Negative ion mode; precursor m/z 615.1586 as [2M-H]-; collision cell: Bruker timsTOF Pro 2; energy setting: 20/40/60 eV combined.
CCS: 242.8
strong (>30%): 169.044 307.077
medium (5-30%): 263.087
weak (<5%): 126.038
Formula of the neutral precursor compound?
C14H16N2O4S
Note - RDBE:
8
Name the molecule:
5-{[(2-ethyl-4-methyl-1,3-thiazol-5-yl)formamido]methyl}-3-methylfuran-2-carboxylic acid
Which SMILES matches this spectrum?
O=C(O)c1oc(CNC(=O)c2sc(CC)nc2C)cc1C
